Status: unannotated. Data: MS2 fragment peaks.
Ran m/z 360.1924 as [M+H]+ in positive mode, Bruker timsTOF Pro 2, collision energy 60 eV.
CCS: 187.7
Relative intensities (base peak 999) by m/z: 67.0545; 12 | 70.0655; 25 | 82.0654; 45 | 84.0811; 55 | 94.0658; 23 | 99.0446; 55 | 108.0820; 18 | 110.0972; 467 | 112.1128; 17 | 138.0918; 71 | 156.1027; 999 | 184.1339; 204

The [M+H]+ assignment implies a neutral mass of 360.1924 - 1.0073 = 359.1851 Da.
Entry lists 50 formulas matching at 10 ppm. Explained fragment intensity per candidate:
C12H25N9O2S -0.2 ppm, 100%
C16H26FN3O5 -1.5 ppm, 100%
C19H25N3O4 +1.7 ppm, 100%
C17H30NO5P -2.9 ppm, 100%
Tie-break: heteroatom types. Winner C19H25N3O4 (+1.7 ppm, RDBE 9); runner-up C12H25N9O2S needs more element kinds.
Breaking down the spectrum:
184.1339 C10H18NO2+, loss of C9H8N2O2
156.1027 C8H14NO2+, loss of C11H12N2O2
138.0918 C8H12NO+, loss of C11H14N2O3
110.0972 C7H12N+, loss of C12H14N2O4
84.0811 C5H10N+, loss of C14H16N2O4; tetrahydropyridinium (piperidine type)
Q: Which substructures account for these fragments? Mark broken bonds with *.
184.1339 *C(C)N1CCCC(C(=O)OCC)C1
156.1027 *N1CCCC(C(=O)OCC)C1
110.0972 *C1CCCN(C(*)C)C1
84.0811 *C1CCCN(*)C1
Taken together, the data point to CCOC(=O)C1CCCN(C(C)C(=O)N2CC(=O)Nc3ccccc32)C1 (C19H25N3O4).
